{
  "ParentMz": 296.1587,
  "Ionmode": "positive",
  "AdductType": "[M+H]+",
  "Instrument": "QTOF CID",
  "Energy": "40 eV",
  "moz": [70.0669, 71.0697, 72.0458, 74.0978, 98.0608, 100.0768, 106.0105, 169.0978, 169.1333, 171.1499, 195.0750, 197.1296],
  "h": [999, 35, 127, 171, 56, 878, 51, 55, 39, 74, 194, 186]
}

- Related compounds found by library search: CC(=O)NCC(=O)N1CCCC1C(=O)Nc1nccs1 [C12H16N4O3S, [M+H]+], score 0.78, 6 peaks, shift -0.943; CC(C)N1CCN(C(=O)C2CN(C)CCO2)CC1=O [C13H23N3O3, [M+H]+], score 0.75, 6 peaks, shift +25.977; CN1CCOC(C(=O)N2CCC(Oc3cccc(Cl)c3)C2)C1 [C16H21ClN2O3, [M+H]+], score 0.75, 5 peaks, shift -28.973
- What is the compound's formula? C12H20F3N3O2
- Which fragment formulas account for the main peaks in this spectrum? 195.0750 C7H10F3N2O+; 100.0768 C5H10NO+; 70.0669 C4H8N+
- Which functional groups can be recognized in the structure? amide, urea, pyrrolidine, trifluoromethyl
- Any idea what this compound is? N2,N2-diethyl-N1-(2,2,2-trifluoroethyl)pyrrolidine-1,2-dicarboxamide
- Please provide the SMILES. CCN(CC)C(=O)C1CCCN1C(=O)NCC(F)(F)F
